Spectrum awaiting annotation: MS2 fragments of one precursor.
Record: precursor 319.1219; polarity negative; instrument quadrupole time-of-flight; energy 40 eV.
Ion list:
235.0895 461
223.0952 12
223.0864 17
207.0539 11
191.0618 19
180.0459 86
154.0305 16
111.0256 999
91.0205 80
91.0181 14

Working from [M-H]-: M = 319.1219 + 1.0073 = 320.1292 Da.
The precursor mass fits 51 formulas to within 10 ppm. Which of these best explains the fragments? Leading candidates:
C16H21N2O3P +0.6 ppm, 98%
C15H17FN4O3 +2.2 ppm, 99%
C9H18FN8O2P +5.4 ppm, 99%
C18H16N4O2 +5.8 ppm, 99%
Although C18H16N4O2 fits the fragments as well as C15H17FN4O3 does, the formula is C15H17FN4O3 (+2.2 ppm, RDBE 9).
Fragment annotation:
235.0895 C12H12FN2O2-, loss of C3H4N2O
111.0256 C6H4FO-, loss of C9H12N4O2
For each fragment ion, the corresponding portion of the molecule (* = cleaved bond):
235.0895 *CN1CCN(C(=O)c2c(O)cccc2F)CC1
111.0256 *c1c(O)cccc1F
The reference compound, Cc1noc(CN2CCN(C(=O)c3c(O)cccc3F)CC2)n1, has the formula C15H17FN4O3.
